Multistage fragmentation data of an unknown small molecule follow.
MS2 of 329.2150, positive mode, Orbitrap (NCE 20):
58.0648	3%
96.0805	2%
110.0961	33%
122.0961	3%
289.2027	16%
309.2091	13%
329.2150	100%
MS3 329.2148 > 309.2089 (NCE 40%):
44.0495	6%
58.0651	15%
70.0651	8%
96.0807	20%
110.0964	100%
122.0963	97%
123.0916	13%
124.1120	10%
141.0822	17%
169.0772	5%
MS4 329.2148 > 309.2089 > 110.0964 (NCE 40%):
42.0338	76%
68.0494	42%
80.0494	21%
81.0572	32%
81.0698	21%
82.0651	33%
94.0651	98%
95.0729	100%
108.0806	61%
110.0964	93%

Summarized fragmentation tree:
C16H27F2N4O+ -(FH)-> C16H26FN4O+ -(C9H14FN3O)-> C7H12N+
Which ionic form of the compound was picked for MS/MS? [M+H]+. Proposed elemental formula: C16H26F2N4O. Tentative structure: C1CN(C)CCC1CCNC(=O)Cc1c(C)nn(C(F)F)c1C.
